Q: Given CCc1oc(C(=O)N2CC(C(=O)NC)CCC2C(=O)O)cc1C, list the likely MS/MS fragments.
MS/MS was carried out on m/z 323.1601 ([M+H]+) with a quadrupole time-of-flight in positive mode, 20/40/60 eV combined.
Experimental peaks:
{"mz": [79.0552, 81.0708, 124.0763, 137.0606, 141.1032, 167.0823, 277.1558, 305.1507],
 "intensity": [5, 7, 5, 100, 19, 11, 46, 8],
 "label": ["C6H7+", "C6H9+", "C7H10NO+", "C8H9O2+", "C7H13N2O+", "C8H11N2O2+", "C15H21N2O3+", "C16H21N2O4+"]}
CCS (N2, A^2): 172.4
